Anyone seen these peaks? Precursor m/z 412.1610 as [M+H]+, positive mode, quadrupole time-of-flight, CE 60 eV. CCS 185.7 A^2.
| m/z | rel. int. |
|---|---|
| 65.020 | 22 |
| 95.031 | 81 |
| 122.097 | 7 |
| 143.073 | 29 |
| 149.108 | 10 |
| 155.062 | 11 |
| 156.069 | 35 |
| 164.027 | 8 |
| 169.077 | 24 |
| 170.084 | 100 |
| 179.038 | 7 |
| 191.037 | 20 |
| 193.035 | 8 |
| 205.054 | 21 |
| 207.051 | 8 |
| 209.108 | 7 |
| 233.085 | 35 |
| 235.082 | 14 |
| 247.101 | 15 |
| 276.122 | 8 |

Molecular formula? C20H24ClF2N3O2. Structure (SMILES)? CC1(C)Cc2c(cnn2-c2ccccc2Cl)CN(C(=O)CCOCC(F)F)C1.
